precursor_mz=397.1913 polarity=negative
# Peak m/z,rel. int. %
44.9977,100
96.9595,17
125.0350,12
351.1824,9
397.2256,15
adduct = [M+HCOO]-
candidate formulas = C17H28N4O2S (-0.6 ppm), C17H34ClO3P (-0.9 ppm), C15H22F2N8 (-1.3 ppm), C12H23F3N8O (-4.5 ppm); 17 CHNOPSFCl formulas within 5 ppm
formula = C17H28N4O2S
precursor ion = C18H29N4O4S-
fragments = 125.0350 C5H5N2O2-; 96.9595 HO4S-
smiles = CC(NC(=O)NCC1CCN(Cc2cccs2)CC1)C(=O)N(C)C
instrument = Orbitrap ID-X
collision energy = merged NCE 15/20/60
